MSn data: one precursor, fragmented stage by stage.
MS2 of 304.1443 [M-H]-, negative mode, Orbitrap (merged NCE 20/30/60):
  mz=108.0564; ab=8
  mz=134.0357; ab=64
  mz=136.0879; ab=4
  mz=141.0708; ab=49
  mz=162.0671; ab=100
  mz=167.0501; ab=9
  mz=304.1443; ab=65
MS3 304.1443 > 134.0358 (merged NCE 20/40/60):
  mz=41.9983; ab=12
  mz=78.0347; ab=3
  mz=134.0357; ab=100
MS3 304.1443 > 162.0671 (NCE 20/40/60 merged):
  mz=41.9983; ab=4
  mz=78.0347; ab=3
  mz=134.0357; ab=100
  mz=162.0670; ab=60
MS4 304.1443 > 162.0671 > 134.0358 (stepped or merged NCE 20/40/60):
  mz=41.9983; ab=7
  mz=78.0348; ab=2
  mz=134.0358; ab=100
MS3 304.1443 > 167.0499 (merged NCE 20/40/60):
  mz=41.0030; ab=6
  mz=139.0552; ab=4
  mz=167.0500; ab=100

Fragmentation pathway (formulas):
C19H18N3O- -(C13H14)-> C6H4N3O-
C19H18N3O- -(C11H10)-> C8H8N3O- -(C2H4)-> C6H4N3O-
C19H18N3O- -(C7H11N3)-> C12H7O-
formula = C19H19N3O
name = CDK5 inhibitor 20-223
smiles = c1cc(CC(=O)Nc2cc(C3CCC3)[nH]n2)cc2ccccc12
